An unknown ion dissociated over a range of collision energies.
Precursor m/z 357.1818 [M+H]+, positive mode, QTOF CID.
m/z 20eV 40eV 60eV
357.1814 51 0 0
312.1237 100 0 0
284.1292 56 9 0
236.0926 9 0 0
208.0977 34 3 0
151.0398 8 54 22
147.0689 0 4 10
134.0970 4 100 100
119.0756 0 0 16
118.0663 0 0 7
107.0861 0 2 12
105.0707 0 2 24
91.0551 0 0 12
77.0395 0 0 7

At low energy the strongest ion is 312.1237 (C18H18NO4+), but at high energy 134.0970 (C9H12N+) outgrows it.
- MolecularFormula: C20H24N2O4
- Structure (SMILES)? COc1cccc(C(=O)N(C)C)c1OCC(=O)Nc1ccc(C)cc1C
